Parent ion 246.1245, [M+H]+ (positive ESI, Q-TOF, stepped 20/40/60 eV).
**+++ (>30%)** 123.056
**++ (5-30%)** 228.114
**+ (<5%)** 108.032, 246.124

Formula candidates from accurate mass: C10H16FN3O3 (-1.4 ppm), C13H15N3O2 (+3.3 ppm), C11H20NO3P (-3.5 ppm); 10 CHNOPSFCl formulas within 10 ppm. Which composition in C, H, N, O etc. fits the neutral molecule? C13H15N3O2. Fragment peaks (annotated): 228.114 C13H14N3O+, 123.056 C6H7N2O+, 108.032 C5H4N2O+. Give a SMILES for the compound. CCc1cc(C(=O)Nc2ccccc2OC)[nH]n1.
